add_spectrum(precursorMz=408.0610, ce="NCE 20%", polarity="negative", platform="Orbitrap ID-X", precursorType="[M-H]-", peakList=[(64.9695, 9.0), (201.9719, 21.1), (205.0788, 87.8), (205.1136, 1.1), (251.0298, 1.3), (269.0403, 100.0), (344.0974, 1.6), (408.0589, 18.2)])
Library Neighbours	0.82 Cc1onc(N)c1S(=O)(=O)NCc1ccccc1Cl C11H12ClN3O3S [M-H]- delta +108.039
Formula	C18H20ClN3O2S2
Rdbe	10
Groups	sulfonamide; benzene ring; thiophene; pyrazole; aryl chloride
Smiles	Cc1[nH]nc(-c2c(C)sc(C)c2S(=O)(=O)NCc2ccc(Cl)cc2)c1C
Name	N-[(4-CHLOROPHENYL)METHYL]-4-(3,4-DIMETHYL-1H-PYRAZOL-5-YL)-2,5-DIMETHYLTHIOPHENE-3-SULFONAMIDE
